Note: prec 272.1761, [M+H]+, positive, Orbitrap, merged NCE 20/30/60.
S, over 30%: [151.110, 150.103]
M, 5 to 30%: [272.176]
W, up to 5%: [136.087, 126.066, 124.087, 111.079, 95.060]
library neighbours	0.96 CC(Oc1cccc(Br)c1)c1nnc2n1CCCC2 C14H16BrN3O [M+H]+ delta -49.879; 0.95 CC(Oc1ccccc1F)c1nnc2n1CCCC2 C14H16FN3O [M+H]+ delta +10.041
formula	C16H21N3O
fragments	151.110 C8H13N3+, 150.103 C8H12N3+, 136.087 C7H10N3+
smiles	Cc1cccc(OC(C)c2nnc3n2CCCC3)c1C
